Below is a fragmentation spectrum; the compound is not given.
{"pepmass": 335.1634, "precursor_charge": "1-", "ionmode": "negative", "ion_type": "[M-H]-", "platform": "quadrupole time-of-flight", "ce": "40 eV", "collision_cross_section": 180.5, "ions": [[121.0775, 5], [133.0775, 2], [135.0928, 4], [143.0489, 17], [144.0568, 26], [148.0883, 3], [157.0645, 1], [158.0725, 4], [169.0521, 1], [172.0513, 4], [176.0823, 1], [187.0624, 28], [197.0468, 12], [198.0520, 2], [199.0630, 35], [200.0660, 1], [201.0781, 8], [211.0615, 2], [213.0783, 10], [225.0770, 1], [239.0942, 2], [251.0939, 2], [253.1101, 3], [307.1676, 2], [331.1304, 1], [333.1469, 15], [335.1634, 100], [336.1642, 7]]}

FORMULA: C18H20N6O
SMILES: Cn1nccc1C1CCCN(C(=O)c2cccc(-c3ncn[nH]3)c2)C1
